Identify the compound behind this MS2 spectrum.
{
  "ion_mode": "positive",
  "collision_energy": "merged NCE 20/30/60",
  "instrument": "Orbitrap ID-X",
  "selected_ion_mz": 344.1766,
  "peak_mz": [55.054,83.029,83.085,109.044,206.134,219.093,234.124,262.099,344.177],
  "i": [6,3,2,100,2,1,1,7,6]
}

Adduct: [M+H]+
Formula: C19H22FN3O2
Smiles: N(Cc1ccccc1F)(C(=O)c1ccc(=O)n(C)n1)C1CCCCC1
